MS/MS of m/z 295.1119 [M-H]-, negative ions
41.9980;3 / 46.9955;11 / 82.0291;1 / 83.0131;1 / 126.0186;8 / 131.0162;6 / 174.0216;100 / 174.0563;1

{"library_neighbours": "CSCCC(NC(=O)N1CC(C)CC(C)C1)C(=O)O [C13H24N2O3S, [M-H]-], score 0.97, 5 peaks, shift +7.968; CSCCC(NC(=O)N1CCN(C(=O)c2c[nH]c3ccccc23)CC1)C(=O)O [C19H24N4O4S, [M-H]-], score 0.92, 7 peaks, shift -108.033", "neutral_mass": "296.1195", "candidate_formulas": "C14H20N2O3S (-1.0 ppm), C15H21O4P (+4.8 ppm), C14H23ClF2S (+5.0 ppm); 17 CHNOPSFCl formulas within 5 ppm", "formula": "C14H20N2O3S", "fragments": "46.9955 CH3S-; 41.9980 CNO-", "diagnostic_ions": "41.9980 = cyanate", "rdbe": "6", "groups": "carboxylic acid, urea, thioether, benzene ring", "smiles": "N(C(=O)N(CC)c1ccccc1)C(CCSC)C(=O)O", "instrument": "Orbitrap ID-X", "collision_energy": "NCE 20"}
